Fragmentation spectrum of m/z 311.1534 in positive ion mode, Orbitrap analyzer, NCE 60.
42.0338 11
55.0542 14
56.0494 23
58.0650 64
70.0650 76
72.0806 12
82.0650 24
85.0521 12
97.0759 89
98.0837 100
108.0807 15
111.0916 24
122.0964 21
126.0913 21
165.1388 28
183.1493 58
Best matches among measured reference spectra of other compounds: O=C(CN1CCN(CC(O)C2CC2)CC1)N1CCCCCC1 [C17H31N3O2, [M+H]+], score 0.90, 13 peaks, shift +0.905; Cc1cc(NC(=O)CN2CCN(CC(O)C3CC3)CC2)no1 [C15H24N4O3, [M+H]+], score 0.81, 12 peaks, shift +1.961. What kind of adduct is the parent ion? [M+H]+. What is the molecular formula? C14H22N4O2S. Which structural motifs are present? amide, alcohol, tertiary amine, piperazine, thiazole. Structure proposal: O=C(CN1CCN(CC(O)C2CC2)CC1)Nc1nccs1.
